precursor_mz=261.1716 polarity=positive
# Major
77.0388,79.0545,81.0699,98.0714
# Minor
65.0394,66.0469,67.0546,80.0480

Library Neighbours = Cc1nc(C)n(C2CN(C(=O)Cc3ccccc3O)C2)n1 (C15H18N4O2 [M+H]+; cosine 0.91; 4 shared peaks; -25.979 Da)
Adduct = [M+H]+
Formula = C14H20N4O
Fragments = 98.0714 C4H8N3+, 79.0545 C6H7+, 77.0388 C6H5+
Smiles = C1CC1C1CC1C(=O)N1CC(n2nc(C)nc2C)C1
Name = 1-{1-[(1R,2S)-[1,1'-bi(cyclopropane)]-2-carbonyl]azetidin-3-yl}-3,5-dimethyl-1H-1,2,4-triazole
Instrument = Bruker timsTOF Pro 2
Collision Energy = 60 eV
Ccs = 172.7
